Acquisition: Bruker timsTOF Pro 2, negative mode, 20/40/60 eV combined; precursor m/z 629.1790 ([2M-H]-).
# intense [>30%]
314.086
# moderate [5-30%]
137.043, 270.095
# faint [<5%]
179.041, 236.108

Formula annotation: C17H17NO3S. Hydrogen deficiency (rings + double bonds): 10. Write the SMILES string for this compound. Cc1ccc(C2CC2C(=O)NCc2cccc(C(=O)O)c2)s1.
